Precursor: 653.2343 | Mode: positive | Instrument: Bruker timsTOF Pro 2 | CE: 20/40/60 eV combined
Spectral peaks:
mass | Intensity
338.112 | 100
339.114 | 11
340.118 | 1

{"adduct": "[2M+Na]+", "neutral_mass": "315.1219", "formula": "C16H17N3O4", "fragments": "338.112 C16H17N3NaO4+"}
